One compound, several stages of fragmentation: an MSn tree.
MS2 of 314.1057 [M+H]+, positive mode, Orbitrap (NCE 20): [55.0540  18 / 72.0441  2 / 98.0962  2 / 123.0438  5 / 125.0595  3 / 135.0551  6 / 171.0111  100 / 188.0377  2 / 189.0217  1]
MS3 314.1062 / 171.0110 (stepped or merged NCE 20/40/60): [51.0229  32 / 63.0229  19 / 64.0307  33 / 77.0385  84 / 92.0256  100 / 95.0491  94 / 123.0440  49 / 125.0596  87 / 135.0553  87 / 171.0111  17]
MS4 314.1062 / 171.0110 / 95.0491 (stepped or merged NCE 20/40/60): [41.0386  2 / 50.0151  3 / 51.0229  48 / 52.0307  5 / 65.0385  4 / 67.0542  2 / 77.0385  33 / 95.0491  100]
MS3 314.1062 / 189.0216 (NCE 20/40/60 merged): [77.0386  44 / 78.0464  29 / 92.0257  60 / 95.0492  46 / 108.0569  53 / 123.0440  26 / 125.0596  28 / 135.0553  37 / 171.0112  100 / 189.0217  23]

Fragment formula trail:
C14H20NO5S+, minus C7H13NO2 gives C7H7O3S+, minus CO2S gives C6H7O+
C14H20NO5S+, minus C7H11NO gives C7H9O4S+
Which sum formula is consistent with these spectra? C14H19NO5S. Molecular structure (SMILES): COc1ccc(S(=O)(=O)NC(=O)C(C)OCC2CC2)cc1.
